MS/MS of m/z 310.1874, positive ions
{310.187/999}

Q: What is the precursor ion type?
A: [M+H]+
Q: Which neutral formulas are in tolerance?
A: C14H23N5O3 (+0.1 ppm), C14H31NO2S2 (+1.6 ppm), C9H24ClN9O (+2.9 ppm), C11H24FN5O4 (-3.6 ppm), C13H27NO7 (+4.4 ppm); 6 CHNOPSFCl formulas within 5 ppm
Q: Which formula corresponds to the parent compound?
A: C14H23N5O3
Q: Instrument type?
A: Orbitrap ID-X
Q: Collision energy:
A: NCE 20%
